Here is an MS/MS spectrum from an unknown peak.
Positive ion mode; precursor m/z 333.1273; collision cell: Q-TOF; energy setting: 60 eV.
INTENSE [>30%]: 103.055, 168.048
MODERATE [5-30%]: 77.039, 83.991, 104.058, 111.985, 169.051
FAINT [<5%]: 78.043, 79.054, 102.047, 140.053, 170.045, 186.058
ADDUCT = [M+H]+
FORMULA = C17H20N2O3S
SMILES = CC(C)(C)c1nc(C(=O)NCC(C(=O)O)c2ccccc2)cs1
